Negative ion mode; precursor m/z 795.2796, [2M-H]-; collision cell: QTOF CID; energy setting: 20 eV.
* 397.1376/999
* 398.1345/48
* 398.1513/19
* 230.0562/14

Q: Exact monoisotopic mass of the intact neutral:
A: 398.1446
Q: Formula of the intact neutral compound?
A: C17H26N4O3S2
